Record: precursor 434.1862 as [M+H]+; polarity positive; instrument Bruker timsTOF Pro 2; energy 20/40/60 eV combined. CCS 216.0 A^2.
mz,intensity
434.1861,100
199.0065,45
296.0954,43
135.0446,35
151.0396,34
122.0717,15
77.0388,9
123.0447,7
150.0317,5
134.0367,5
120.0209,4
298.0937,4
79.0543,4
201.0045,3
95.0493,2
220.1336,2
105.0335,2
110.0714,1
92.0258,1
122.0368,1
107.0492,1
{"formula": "C20H27N5O4S", "smiles": "COc1ccc(S(=O)(=O)N2CCCCCC2)cc1C(=O)NCc1nnc2n1CCC2"}
